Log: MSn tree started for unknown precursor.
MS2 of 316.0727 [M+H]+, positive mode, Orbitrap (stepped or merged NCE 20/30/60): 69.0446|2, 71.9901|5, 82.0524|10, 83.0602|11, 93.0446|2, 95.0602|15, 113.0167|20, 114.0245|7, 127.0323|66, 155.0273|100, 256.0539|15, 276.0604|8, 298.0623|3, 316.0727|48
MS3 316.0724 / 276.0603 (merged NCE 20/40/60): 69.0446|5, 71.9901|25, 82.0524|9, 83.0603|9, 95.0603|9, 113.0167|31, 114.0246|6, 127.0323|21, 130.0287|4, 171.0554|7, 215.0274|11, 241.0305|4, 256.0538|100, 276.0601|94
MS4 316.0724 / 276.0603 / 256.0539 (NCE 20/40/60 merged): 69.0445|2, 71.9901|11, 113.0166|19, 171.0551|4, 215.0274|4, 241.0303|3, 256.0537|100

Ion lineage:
C13H13F3N3OS+, minus F2H2 gives C13H11FN3OS+, minus FH gives C13H10N3OS+
{"formula": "C13H12F3N3OS", "smiles": "Cn1ccnc1SCC(=O)Nc1ccccc1C(F)(F)F", "name": "2-[(1-methyl-1H-imidazol-2-yl)sulfanyl]-N-[2-(trifluoromethyl)phenyl]acetamide"}
